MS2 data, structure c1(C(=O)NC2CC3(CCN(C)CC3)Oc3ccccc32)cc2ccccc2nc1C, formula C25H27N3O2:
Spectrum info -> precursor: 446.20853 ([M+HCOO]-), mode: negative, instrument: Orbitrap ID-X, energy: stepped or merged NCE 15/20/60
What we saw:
mz	Abund
41.99802	7
44.99773	20
93.03395	6
118.02917	8
142.06541	8
182.04742	6
183.05553	51
246.09135	18
272.07098	6
289.09769	6
400.20309	100
